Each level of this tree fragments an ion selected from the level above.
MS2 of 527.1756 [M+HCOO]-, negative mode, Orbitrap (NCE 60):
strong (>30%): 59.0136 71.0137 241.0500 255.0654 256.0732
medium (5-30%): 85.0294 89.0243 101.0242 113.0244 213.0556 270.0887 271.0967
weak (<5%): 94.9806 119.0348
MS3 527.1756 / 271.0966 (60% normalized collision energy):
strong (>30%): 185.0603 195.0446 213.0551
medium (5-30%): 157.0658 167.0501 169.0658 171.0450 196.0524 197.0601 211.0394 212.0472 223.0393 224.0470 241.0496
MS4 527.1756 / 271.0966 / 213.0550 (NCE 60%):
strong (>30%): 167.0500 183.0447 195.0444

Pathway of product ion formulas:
C24H31O13-, minus C8H16O9 gives C16H15O4-, minus C3H6O gives C13H9O3-
1. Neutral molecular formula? C23H30O11
2. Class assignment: Stilbene glycosides
3. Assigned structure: COc1cc(C(CO)C(OC2OC(CO)C(O)C(O)C2O)c2ccc(O)c(OC)c2)ccc1O
